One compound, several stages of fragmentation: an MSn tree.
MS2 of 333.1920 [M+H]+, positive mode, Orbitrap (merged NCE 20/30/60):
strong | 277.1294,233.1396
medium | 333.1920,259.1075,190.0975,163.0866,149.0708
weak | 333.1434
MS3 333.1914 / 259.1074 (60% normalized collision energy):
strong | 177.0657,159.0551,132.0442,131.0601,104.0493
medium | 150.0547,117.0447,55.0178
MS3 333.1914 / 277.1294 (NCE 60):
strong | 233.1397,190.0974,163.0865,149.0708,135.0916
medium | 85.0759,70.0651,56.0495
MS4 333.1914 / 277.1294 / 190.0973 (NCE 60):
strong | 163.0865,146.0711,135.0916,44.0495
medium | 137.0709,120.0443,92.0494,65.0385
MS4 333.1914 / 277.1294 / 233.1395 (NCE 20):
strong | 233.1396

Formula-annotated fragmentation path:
C17H25N4O3+, minus C4H8 gives C13H17N4O3+, minus C3H5NO2 gives C10H12N3O+
C17H25N4O3+, minus C4H8 gives C13H17N4O3+, minus CO2 gives C12H17N4O+
Question: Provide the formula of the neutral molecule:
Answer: C17H24N4O3
Question: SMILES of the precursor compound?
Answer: CC1CC(=O)c2ncnc(N3CCN(C(=O)OC(C)(C)C)CC3)c21
